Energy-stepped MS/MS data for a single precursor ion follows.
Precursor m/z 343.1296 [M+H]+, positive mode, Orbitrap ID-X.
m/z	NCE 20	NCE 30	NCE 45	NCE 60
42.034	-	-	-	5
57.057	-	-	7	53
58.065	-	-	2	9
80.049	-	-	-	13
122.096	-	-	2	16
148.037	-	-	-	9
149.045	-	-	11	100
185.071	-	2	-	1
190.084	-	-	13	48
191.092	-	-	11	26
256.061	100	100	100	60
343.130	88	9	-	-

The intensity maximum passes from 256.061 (C9H13F3NO2S+) at low energy to 149.045 (C6H6F3N+) at high energy.
1. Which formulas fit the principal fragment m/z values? 256.061 C9H13F3NO2S+; 191.092 C9H12F3N+; 190.084 C9H11F3N+; 149.045 C6H6F3N+; 80.049 C5H6N+; 57.057 C3H7N+
2. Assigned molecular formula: C13H21F3N2O3S
3. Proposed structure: C(=O)(CN1CC2C(C(F)(F)F)(CCCS2(=O)=O)C1)NC(C)C
